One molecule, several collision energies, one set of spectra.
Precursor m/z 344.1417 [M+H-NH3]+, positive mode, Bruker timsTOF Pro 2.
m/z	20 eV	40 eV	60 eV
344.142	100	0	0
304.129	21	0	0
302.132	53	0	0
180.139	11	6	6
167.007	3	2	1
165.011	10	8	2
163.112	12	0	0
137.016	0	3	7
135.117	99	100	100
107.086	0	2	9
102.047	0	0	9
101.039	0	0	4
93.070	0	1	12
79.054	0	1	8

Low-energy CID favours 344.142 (C20H23ClNO2+), whereas high-energy CID favours 135.117 (C10H15+).
1. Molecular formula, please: C20H25ClN2O2
2. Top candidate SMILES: NC(=O)CC(NC(=O)C12CC3CC(CC(C3)C1)C2)c1cccc(Cl)c1
